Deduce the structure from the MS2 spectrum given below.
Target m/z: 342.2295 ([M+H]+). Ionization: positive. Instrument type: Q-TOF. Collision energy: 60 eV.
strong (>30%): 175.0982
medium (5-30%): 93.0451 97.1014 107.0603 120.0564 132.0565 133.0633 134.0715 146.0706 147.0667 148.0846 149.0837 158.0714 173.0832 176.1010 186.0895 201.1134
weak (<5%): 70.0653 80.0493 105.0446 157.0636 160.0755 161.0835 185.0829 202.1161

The [M+H]+ assignment implies a neutral mass of 342.2295 - 1.0073 = 341.2222 Da.
Neutral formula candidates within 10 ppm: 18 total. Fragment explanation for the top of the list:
C19H27N5O +1.9 ppm, 91%
C17H32N3O2P -2.9 ppm, 81%
C19H32FNOS +9.8 ppm, 63%
In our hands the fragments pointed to C19H27N5O: +1.9 ppm, RDBE 9.
Breaking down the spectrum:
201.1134 C11H13N4+, loss of C8H15NO
175.0982 C9H11N4+, loss of C10H17NO
147.0667 C7H7N4+, loss of C12H21NO
134.0715 C7H8N3+, loss of C12H20N2O
133.0633 C9H9O+, loss of C10H19N5
132.0565 C7H6N3+, loss of C12H22N2O
120.0564 C6H6N3+, loss of C13H22N2O
107.0603 C6H7N2+, loss of C13H21N3O
97.1014 C7H13+, loss of C12H15N5O
Structure: Cc1cc2c(N3CCN(C(=O)CC4CCCCC4)CC3)nccn2n1 (C19H27N5O).
A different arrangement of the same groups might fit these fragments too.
